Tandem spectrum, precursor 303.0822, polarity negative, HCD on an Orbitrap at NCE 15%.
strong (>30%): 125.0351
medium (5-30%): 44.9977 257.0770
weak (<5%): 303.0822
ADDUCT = [M+HCOO]-
FORMULA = C10H14N2O6
PRECURSOR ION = C11H15N2O8-
NEUTRAL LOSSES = CH2O2 (formic acid from the adduct) to 257.0770
RDBE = 5
CLASS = Nucleosides, nucleotides, and analogues > Pyrimidine nucleosides
SMILES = Cn1c(=O)ccn(C2OC(CO)C(O)C2O)c1=O
NAME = 3-Methyluridine
